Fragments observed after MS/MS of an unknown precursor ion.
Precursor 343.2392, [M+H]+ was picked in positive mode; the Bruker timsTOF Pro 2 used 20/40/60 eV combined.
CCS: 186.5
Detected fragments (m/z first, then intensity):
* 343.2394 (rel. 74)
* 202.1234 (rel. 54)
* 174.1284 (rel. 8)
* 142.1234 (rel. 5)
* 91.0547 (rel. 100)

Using [M+H]+, the arithmetic 343.2392 - 1.0073 gives 342.2319 Da for M.
Within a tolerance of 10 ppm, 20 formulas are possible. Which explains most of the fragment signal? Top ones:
C18H31FN2O3 +0.2 ppm, 63%
C14H30N8S +1.5 ppm, 64%
C21H30N2O2 +3.5 ppm, 100%
C16H28F2N6 -7.1 ppm, 64%
C14H27FN8O +8.0 ppm, 67%
best_formula=C21H30N2O2 ppm_error=+3.5 rdbe=8
Annotated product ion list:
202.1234 C13H16NO+, loss of C8H15NO
174.1284 C12H16N+, loss of C9H15NO2
142.1234 C8H16NO+, loss of C13H15NO
91.0547 C7H7+, loss of C14H24N2O2; benzyl/tropylium
Proposed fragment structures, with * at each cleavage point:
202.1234 *C(=O)C1CCN(Cc2ccccc2)CC1
174.1284 *C1CCN(Cc2ccccc2)CC1
142.1234 *N1CCOC2CCCCC21
91.0547 *Cc1ccccc1
Output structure O=C(C1CCN(Cc2ccccc2)CC1)N1CCOC2CCCCC21, formula C21H30N2O2.
